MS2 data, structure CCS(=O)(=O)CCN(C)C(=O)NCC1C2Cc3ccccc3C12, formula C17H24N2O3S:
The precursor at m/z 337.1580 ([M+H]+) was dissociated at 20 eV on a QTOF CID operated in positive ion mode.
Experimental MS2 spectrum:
MAJOR [above 30% of base peak]: [152.0743]
MODERATE [5-30%]: [186.0918; 178.0538; 158.0971; 143.0858]
MINOR [below 5%]: [337.1590; 207.0800]
Ion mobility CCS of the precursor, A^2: 253.7
